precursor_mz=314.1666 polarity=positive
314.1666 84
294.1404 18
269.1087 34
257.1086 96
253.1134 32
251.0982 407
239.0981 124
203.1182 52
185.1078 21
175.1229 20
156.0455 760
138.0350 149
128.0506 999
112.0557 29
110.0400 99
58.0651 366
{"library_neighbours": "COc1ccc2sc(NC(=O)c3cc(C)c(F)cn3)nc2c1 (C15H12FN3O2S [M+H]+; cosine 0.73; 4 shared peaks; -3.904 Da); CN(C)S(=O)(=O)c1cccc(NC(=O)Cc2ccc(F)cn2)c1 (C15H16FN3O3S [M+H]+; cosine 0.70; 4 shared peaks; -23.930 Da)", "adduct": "[M+H]+", "neutral_mass": "313.1590", "candidate_formulas": "C12H28ClN3O2S (+0.8 ppm), C18H20FN3O (+0.9 ppm), C20H24ClN (-1.3 ppm), C8H18F3N9O (+2.2 ppm), C10H27N5O2S2 (-4.1 ppm); 14 CHNOPSFCl formulas within 5 ppm", "formula": "C18H20FN3O", "precursor_ion": "C18H21FN3O+", "fragments": "251.0982 C16H12FN2+, 138.0350 C7H5FNO+, 58.0651 C3H8N+", "rdbe": "10", "smiles": "CCN1CCc2c(cccc2NC(=O)c2ccc(F)c(C)n2)C1", "instrument": "Orbitrap ID-X", "collision_energy": "45% (normalized)"}
